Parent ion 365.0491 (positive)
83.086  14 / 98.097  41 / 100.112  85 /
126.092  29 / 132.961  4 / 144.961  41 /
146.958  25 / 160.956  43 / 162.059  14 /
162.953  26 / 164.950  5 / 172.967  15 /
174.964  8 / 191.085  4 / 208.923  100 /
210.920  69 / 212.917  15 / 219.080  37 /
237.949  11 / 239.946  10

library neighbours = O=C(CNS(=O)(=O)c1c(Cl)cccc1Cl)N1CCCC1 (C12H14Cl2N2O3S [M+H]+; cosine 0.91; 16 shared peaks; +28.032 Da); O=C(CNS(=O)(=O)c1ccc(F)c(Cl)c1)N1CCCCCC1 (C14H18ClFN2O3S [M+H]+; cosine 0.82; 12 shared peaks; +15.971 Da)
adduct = [M+H]+
formula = C14H18Cl2N2O3S
groups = amide, sulfonamide, benzene ring, aryl chloride
smiles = O=C(CNS(=O)(=O)c1c(Cl)cccc1Cl)N1CCCCCC1
instrument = Bruker timsTOF Pro 2
collision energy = 40 eV
ccs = 176.2
